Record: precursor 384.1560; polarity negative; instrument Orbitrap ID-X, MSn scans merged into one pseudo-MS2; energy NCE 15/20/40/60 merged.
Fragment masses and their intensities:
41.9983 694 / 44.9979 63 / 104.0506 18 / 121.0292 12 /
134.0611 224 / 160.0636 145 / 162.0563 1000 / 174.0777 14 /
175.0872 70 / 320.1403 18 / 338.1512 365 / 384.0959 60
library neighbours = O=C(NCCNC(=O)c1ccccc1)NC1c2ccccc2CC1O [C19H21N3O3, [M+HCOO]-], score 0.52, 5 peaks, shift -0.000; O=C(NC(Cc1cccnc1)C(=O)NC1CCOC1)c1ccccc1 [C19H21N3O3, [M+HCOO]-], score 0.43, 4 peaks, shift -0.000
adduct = [M+HCOO]-
formula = C19H21N3O3
diagnostic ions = 41.9983 = cyanate
smiles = CN1C(=O)CCc2cc(NC(=O)NCC(O)c3ccccc3)ccc21
